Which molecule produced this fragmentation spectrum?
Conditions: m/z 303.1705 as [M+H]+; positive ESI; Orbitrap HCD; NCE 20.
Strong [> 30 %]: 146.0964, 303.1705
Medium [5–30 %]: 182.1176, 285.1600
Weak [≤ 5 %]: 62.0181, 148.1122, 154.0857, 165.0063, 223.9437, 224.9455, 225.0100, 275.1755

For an [M+H]+ ion, the uncharged species has mass 303.1705 - 1.0073 = 302.1632 Da.
Tolerance 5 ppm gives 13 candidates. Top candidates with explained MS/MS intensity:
C8H24FN6O3P +0.2 ppm, 92%
C17H22N2O3 +0.6 ppm, 90%
C10H22N8OS -1.7 ppm, 83%
Equal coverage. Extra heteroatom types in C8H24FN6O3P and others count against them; C17H22N2O3 stands (+0.6 ppm, RDBE 8).
Here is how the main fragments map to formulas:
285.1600 C17H21N2O2+, loss of water (H2O)
182.1176 C10H16NO2+, loss of C7H7NO
148.1122 C10H14N+, loss of C7H9NO3
146.0964 C10H12N+, loss of C7H11NO3
Q: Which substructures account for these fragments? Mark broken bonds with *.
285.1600 *C(=O)C1CCCN(C2CCCN(c3ccccc3)C2=O)C1
182.1176 *CCCC(*)N1CCCC(C(=O)O)C1
These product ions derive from O=C(O)C1CCCN(C2CCCN(c3ccccc3)C2=O)C1, molecular formula C17H22N2O3.
Stereo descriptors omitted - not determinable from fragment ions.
